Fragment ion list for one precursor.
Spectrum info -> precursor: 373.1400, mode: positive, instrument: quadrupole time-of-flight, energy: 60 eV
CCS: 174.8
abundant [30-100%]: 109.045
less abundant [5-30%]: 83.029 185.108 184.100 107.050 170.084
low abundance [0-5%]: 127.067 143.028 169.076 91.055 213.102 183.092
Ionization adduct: [M+H]+
What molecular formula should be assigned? C17H22F2N2O3S
SMILES: c1(CS(=O)(=O)c2nc(C)c(C)n2CCCC)ccccc1OC(F)F
